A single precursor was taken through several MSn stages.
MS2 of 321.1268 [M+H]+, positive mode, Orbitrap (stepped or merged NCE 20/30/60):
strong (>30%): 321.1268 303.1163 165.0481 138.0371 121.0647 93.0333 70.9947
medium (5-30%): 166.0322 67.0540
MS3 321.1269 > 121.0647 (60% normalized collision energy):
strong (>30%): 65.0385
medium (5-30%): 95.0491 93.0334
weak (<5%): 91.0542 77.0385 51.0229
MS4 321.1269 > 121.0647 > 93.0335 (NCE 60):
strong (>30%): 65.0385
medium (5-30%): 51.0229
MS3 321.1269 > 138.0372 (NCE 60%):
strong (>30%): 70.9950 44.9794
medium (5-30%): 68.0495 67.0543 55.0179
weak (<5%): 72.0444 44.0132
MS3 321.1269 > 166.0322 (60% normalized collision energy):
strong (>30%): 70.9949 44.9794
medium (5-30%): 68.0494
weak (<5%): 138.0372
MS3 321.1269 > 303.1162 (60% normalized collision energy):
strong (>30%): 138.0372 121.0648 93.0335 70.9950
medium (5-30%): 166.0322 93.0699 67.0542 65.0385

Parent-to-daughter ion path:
C16H21N2O3S+ -(C8H12N2O2S)-> C8H9O+ -(C2H4)-> C6H5O+
C16H21N2O3S+ -(C9H13NO3)-> C7H8NS+
C16H21N2O3S+ -(C8H13NO2)-> C8H8NOS+
C16H21N2O3S+ -(H2O)-> C16H19N2O2S+
{"formula": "C16H20N2O3S", "smiles": "C1CC1c1nc(CC(=O)NC2C3CCC(C3)C2C(=O)O)cs1"}
